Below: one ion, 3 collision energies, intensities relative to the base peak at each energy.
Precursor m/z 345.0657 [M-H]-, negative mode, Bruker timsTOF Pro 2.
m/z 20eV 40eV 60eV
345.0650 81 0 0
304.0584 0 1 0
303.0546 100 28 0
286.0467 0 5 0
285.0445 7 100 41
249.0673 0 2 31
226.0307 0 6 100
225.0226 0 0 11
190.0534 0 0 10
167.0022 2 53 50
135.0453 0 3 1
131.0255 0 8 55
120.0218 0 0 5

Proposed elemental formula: C17H15ClN2O4. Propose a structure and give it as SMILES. C(=O)(Nc1ccc(Cl)cc1NC(C)=O)c1cccc(C(=O)OC)c1.
